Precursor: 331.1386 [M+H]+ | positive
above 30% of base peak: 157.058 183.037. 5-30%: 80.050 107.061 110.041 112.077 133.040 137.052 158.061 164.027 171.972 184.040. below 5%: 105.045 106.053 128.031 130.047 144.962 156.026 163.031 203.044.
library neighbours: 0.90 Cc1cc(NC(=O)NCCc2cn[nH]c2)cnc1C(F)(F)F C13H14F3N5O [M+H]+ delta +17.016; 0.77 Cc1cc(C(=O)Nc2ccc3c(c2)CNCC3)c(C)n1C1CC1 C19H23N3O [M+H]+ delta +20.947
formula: C14H17F3N4O2
fragments: 203.044 C8H6F3N2O+, 163.031 C8H4FN2O+, 128.031 C6H4F2N+, 112.077 C6H10NO+, 106.053 C6H6N2+
smiles: Cc1cc(NC(=O)NC2CC(CC(N)=O)C2)cnc1C(F)(F)F
instrument: Bruker timsTOF Pro 2
collision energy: 60 eV
ccs: 173.0
